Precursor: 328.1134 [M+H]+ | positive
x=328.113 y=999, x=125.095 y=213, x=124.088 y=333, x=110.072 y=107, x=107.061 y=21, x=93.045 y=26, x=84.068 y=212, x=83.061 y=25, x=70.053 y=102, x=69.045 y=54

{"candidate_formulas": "C14H15F6NO (+1.0 ppm), C14H18FN3O3S (+2.5 ppm), C12H26NO3PS2 (-9.3 ppm); 58 CHNOPSFCl formulas within 10 ppm", "formula": "C14H18FN3O3S", "fragments": "110.072 C5H8N3+", "smiles": "CCc1nn(C)cc1NS(=O)(=O)c1ccc(OC)c(F)c1C", "name": "N-(3-ethyl-1-methyl-1H-pyrazol-4-yl)-3-fluoro-4-methoxy-2-methylbenzene-1-sulfonamide", "instrument": "Bruker timsTOF Pro 2", "collision_energy": "20/40/60 eV combined", "ccs": "176.8"}
